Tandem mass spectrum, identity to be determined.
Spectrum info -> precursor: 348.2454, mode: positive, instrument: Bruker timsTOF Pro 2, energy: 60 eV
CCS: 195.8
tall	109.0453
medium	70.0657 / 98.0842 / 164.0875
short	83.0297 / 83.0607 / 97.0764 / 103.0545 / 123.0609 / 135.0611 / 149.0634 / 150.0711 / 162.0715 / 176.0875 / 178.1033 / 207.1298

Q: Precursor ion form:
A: [M+H]+
Q: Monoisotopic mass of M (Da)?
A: 347.2373
Q: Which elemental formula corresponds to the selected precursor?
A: C20H31FN3O+
Q: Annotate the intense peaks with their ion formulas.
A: 207.1298 C12H16FN2+; 164.0875 C10H11FN+; 109.0453 C7H6F+; 98.0842 C5H10N2+; 70.0657 C4H8N+
Q: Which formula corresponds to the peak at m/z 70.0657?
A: C4H8N+
Q: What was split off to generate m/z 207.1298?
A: C8H15NO
Q: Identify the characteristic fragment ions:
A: 109.0453 = fluorobenzyl
Q: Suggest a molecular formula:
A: C20H30FN3O
Q: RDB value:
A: 7
Q: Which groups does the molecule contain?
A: amide, tertiary amine, benzene ring, piperazine, aryl fluoride
Q: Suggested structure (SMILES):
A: O=C(CCN1CCN(Cc2ccccc2F)CC1)NC1CCCCC1
